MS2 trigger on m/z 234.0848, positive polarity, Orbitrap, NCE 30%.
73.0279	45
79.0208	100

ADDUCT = [M+Na]+
NEUTRAL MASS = 211.0957
FORMULA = C9H13N3O3
FRAGMENTS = 73.0279 C3H5O2+
SMILES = OC(=O)C1CCCOC1c1cn(C)nn1
